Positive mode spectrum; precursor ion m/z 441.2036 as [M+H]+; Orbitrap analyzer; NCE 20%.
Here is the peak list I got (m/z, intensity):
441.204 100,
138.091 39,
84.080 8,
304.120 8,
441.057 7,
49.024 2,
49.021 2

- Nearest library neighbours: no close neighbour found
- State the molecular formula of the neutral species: C25H24N6O2
- What's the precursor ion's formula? C25H25N6O2+
- Major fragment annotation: 304.120 C17H14N5O+; 138.091 C8H12NO+; 84.080 C5H10N+
- Functional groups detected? amide; benzene ring; piperidine; pyrazole; pyrimidine
- Any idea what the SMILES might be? C=CC(=O)N1CCCC(n2nc(-c3ccc(Oc4ccccc4)cc3)c3c(N)ncnc32)C1
- Compound: Ibrutinib
